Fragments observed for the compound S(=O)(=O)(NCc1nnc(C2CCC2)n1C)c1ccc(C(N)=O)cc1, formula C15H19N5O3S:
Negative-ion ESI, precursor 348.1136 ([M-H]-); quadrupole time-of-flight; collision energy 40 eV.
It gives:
348.1138 9 C15H18N5O3S-
320.0817 100 C13H14N5O3S-
277.0767 8 C12H13N4O2S-
211.0192 47 C8H7N2O3S-
184.0074 18 C7H6NO3S-
147.0567 27
136.0402 16
120.0438 8 C7H6NO-
Ion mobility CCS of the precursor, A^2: 181.4
